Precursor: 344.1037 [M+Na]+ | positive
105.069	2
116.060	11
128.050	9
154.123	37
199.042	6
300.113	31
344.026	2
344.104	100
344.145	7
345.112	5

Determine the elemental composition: C15H19N3O3S. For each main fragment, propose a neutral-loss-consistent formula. 300.113 C14H19N3NaOS+, 154.123 C9H16NO+. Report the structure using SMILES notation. O=C(CCCn1c(-c2cccs2)noc1=O)N1CCCCC1. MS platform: Bruker timsTOF Pro 2. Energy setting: stepped 20/40/60 eV. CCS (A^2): 277.5.
